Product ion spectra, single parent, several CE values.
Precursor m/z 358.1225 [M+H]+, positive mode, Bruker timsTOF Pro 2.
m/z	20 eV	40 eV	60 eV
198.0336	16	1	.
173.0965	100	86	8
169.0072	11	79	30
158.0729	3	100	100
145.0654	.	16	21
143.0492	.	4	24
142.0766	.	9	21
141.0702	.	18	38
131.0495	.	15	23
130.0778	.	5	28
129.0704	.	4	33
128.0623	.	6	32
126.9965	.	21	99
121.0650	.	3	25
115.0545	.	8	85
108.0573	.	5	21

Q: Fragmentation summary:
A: 173.0965 C12H13O+, 169.0072 C6H5N2O2S+, 145.0654 C10H9O+, 143.0492 C10H7O+, 142.0766 C11H10+, 141.0702 C11H9+, 131.0495 C9H7O+, 130.0778 C10H10+
Q: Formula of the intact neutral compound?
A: C18H19N3O3S
Q: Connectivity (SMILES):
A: COc1ccc(C2=CCN(C(=O)c3csc(NC(C)=O)n3)CC2)cc1
